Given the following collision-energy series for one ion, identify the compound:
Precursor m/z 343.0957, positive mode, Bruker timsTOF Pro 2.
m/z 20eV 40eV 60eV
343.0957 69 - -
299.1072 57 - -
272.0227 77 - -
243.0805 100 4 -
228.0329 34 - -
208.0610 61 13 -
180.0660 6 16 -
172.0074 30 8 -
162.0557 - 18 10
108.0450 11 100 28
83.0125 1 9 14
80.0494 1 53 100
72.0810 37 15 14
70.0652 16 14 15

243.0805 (C10H15N2O3S+) is most intense at low collision energy but is overtaken by 80.0494 (C5H6N+) at high collision energy.
Q: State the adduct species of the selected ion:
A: [M+H]+
Q: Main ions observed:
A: 299.1072 C13H19N2O4S+, 272.0227 C10H10NO6S+, 243.0805 C10H15N2O3S+, 228.0329 C9H10NO4S+, 208.0610 C10H10NO4+, 180.0660 C9H10NO3+, 172.0074 C6H6NO3S+, 162.0557 C9H8NO2+
Q: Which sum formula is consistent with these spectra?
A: C14H18N2O6S
Q: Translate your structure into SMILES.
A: CC(C(=O)O)C(=O)Nc1cc(S(=O)(=O)N2CCCC2)ccc1O
Q: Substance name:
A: 2-{[2-hydroxy-5-(pyrrolidine-1-sulfonyl)phenyl]carbamoyl}-2-methylacetic acid
